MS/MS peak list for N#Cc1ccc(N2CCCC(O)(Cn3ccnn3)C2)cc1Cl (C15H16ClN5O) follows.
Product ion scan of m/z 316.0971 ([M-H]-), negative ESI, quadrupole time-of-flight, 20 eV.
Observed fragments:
STRONG (over 30%): 233.049 [C12H10ClN2O-]
MEDIUM (5 to 30%): 68.026 [C2H2N3-] 135.995 [C7H3ClN-] 165.022 [C8H6ClN2-]
WEAK (up to 5%): 174.010 [C10H5ClN-] 244.072
